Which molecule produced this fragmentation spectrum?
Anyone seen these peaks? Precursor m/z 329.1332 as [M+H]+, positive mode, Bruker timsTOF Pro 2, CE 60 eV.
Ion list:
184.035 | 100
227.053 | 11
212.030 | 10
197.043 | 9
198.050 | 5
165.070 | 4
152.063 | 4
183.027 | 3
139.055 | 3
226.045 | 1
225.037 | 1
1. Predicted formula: C18H20N2O2S
2. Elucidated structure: c1cc(C)cc(Sc2ccccc2)c1C(=O)NCCNC(C)=O
3. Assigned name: N-(2-{[4-methyl-2-(phenylsulfanyl)phenyl]formamido}ethyl)acetamide
